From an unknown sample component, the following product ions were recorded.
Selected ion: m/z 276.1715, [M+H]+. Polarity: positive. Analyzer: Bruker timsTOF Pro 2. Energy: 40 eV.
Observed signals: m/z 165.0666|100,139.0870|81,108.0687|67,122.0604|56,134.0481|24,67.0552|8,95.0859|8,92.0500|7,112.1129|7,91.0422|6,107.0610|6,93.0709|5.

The [M+H]+ assignment implies a neutral mass of 276.1715 - 1.0073 = 275.1642 Da.
9 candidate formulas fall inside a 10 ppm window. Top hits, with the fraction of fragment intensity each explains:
C8H21N9S +0.6 ppm, 53%
C15H21N3O2 +3.1 ppm, 96%
C8H18FN9O +8.7 ppm, 71%
m/z 165.0666 fits C8H9N2O2+ from C15H21N3O2 but has no sub-formula in C8H18FN9O.
Fragment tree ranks C15H21N3O2 first (+3.1 ppm, RDBE 7).
Fragments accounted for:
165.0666 C8H9N2O2+, loss of C7H13N
139.0870 C7H11N2O+, loss of C8H11NO
134.0481 C7H6N2O+, loss of C8H16NO
122.0604 C7H8NO+, loss of C8H14N2O
108.0687 C6H8N2+, loss of C9H14NO2
Each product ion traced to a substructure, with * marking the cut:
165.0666 *C(=O)Nc1cc(COC)ccn1
139.0870 *Nc1cc(COC)ccn1
134.0481 *Cc1ccnc(NC(*)=O)c1
122.0604 *c1cc(COC)ccn1
This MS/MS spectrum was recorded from C1CC1(CNC(=O)Nc1cc(COC)ccn1)C1CC1, which has the formula C15H21N3O2.
